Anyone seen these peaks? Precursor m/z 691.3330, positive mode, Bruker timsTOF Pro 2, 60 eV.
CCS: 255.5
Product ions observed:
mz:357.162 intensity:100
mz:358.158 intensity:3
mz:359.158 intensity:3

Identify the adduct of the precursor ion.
[2M+Na]+
Anyone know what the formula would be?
C18H26N2O2S
